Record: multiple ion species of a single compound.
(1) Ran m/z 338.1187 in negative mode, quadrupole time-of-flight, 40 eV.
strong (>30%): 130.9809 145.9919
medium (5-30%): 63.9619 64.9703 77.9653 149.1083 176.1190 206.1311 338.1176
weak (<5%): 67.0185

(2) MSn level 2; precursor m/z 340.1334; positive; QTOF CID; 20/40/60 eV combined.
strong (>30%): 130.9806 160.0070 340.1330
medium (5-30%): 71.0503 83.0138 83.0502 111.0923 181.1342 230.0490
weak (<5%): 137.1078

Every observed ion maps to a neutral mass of 339.1260 from 338.1187 as [M-H]-; 339.1261 from 340.1334 as [M+H]+.
Molecular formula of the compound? C15H21N3O4S. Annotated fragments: from the [M+H]+ precursor, 230.0490 C9H12NO4S+; 160.0070 C5H6NO3S+; 130.9806 C4H3O3S+; 111.0923 C6H11N2+; 83.0502 C5H7O+. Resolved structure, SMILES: Cc1nn(C)c(C)c1C1OCCC1CNS(=O)(=O)c1ccoc1.
